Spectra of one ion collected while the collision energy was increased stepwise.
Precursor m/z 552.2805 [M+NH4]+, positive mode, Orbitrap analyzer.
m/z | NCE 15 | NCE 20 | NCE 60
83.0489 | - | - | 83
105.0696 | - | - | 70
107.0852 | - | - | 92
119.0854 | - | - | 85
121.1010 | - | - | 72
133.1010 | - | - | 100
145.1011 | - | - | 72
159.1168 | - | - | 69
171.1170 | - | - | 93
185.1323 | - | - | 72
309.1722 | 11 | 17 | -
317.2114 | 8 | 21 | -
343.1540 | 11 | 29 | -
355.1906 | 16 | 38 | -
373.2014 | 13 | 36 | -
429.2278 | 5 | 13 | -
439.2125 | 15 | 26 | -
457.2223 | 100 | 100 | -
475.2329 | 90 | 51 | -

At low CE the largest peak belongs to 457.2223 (C26H33O7+); by high CE, 133.1010 (C10H13+) is largest.
- Give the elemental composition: C28H38O10
- Assigned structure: C=C1CC2C3(C)C(O)CC(=O)C(C)(C)C3C(O)C(OC(C)=O)C2(C)C2C(=O)OC(C)(C(=O)OC)C(=O)C12C
